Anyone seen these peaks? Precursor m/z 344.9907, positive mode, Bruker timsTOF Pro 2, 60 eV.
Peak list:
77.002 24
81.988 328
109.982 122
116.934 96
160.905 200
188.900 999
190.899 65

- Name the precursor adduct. [M+H]+
- Mass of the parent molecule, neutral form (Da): 343.9830
- What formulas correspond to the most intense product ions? 188.900 C5H2BrOS+; 160.905 C4H2BrS+; 81.988 C4H2S+
- Elemental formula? C12H13BrN2O3S
- Equivalents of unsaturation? 7
- Functional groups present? amide; imide; thiophene; aryl bromide
- What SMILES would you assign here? c1cc(Br)c(C(=O)NC2CC(=O)N(C(C)C)C2=O)s1
- Which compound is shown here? 3-bromo-N-[2,5-dioxo-1-(propan-2-yl)pyrrolidin-3-yl]thiophene-2-carboxamide
